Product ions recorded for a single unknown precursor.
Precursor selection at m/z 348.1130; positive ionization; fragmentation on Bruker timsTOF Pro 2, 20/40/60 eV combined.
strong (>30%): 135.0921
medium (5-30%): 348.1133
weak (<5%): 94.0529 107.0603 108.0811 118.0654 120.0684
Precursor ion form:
[M+H]+
Candidate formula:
C15H17N5O3S
Structural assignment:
O=c1[nH]c2ccc(S(=O)(=O)NCc3cn4c(n3)CCCC4)cc2[nH]1
